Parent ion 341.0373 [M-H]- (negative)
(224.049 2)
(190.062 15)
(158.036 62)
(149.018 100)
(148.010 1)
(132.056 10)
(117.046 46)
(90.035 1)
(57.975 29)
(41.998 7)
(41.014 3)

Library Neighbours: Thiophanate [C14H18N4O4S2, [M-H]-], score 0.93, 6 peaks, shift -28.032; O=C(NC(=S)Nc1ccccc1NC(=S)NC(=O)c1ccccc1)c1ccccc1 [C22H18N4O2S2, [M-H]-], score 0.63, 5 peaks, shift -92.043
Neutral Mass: 342.0456
Formula: C12H14N4O4S2
Class: Benzenoids > Benzene and substituted derivatives
Name: dimethyl 4,4-o-phenylene-bis (3-thiophanate)
Smiles: COC(=O)N=C(S)Nc1ccccc1NC(S)=NC(=O)OC
Instrument: Orbitrap ID-X, MSn scans merged into one pseudo-MS2
Collision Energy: merged NCE 15/20/40/60
